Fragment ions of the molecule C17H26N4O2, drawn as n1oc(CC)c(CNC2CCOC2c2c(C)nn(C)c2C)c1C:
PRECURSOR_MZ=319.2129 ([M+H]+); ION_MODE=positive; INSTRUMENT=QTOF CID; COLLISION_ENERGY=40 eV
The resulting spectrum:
peak_mz: 124.0767 | relInt: 100 | annotation: C7H10NO+; peak_mz: 111.0923 | relInt: 86 | annotation: C6H11N2+; peak_mz: 123.0924 | relInt: 47 | annotation: C7H11N2+; peak_mz: 196.1453 | relInt: 40 | annotation: C10H18N3O+; peak_mz: 139.0871 | relInt: 40 | annotation: C7H11N2O+; peak_mz: 96.0815 | relInt: 34 | annotation: C6H10N+; peak_mz: 68.0503 | relInt: 33 | annotation: C4H6N+; peak_mz: 141.1029 | relInt: 21 | annotation: C7H13N2O+; peak_mz: 81.0578 | relInt: 21 | annotation: C5H7N+; peak_mz: 83.0497 | relInt: 19 | annotation: C5H7O+; peak_mz: 151.0871 | relInt: 9 | annotation: C8H11N2O+; peak_mz: 319.2130 | relInt: 9 | annotation: C17H27N4O2+
Collision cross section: 169.5
